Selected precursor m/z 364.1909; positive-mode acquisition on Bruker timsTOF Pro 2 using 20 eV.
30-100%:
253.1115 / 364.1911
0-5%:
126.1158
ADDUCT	[M+H]+
NEUTRAL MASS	363.1826
FORMULA	C18H26ClN5O
FRAGMENTS	253.1115 C13H18ClN2O+
SMILES	CCn1c(C)nnc1CN1CCN(CCOc2ccccc2Cl)CC1
